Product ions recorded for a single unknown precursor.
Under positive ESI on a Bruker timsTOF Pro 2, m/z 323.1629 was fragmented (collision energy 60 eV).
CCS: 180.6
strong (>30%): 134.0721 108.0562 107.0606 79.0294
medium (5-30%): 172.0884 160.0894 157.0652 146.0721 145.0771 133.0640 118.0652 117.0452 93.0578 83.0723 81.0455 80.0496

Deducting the [M+H]+ adduct from the precursor gives 323.1629 - 1.0073 = 322.1556 Da.
How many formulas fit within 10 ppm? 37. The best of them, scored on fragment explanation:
C15H23N4O2P -0.7 ppm, 100%
C14H19FN6O2 +0.8 ppm, 100%
C16H23ClN4O -1.3 ppm, 100%
C17H18N6O +4.4 ppm, 100%
C14H22N6OS -6.1 ppm, 100%
Equal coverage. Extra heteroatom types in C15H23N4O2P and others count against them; C17H18N6O stands (+4.4 ppm, RDBE 12).
Diagnostic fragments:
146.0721 C8H8N3+, loss of C9H11N3O
134.0721 C7H8N3+, loss of C10H11N3O
108.0562 C5H6N3+, loss of C12H13N3O
107.0606 C6H7N2+, loss of C11H12N4O
93.0578 C6H7N+, loss of C11H12N5O
81.0455 C4H5N2+, loss of C13H14N4O
79.0294 C4H3N2+, loss of C13H16N4O
The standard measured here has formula C17H18N6O and structure O=C(Nc1ccc2c[nH]nc2c1)C1CCN(c2cnccn2)CC1.
